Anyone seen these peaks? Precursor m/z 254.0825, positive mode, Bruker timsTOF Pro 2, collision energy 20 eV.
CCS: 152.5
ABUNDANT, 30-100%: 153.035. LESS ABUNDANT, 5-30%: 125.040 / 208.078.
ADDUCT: [M+H]+
FORMULA: C12H12FNO4
SMILES: O(C)c1cc(C(=O)NC2(C(=O)O)CC2)ccc1F
